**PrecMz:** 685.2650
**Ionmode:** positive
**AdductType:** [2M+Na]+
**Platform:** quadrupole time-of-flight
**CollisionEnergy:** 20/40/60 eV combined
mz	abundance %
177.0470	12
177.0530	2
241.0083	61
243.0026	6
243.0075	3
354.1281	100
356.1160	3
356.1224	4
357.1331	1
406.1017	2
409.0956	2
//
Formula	C14H25N3O2S2
Smiles	CCc1cnc(CCNS(=O)(=O)N2CC(C)CC(C)C2)s1
